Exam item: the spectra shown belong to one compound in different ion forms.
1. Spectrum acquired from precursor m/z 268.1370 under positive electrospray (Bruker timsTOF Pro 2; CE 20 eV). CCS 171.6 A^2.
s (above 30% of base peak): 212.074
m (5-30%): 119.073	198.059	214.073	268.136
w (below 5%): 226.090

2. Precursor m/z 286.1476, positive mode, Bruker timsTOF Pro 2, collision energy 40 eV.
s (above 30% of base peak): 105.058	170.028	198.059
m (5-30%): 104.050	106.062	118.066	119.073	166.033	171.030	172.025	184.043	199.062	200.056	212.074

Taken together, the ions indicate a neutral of 285.1403 from 268.1370 as [M+H-H2O]+; 285.1403 from 286.1476 as [M+H]+.
Assigned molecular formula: C14H23NO3S
Peak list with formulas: from the [M+H]+ precursor, 198.059 C9H12NO2S+; 170.028 C7H8NO2S+; 166.033 C8H8NOS+; 119.073 C8H9N+; 105.058 C7H7N+
Enter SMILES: CCS(=O)(=O)c1ccc(NCC(O)C(C)(C)C)cc1
